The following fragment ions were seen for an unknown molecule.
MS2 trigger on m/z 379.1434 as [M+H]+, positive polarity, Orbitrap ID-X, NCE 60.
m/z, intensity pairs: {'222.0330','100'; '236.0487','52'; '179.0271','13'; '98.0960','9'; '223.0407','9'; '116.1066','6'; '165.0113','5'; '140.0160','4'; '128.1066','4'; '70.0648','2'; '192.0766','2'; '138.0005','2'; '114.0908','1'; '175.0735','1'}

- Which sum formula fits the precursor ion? C17H23N4O4S+
- Assign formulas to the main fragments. 236.0487 C10H10N3O2S+; 223.0407 C9H9N3O2S+; 222.0330 C9H8N3O2S+; 116.1066 C6H14NO+; 98.0960 C6H12N+
- From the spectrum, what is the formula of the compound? C17H22N4O4S
- Sum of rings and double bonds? 9
- Functional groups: amide, thioether, pyridine, morpholine, pyrimidine
- Annotation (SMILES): CC1CN(C(=O)CSc2ccnc3c2c(=O)n(C)c(=O)n3C)CC(C)O1
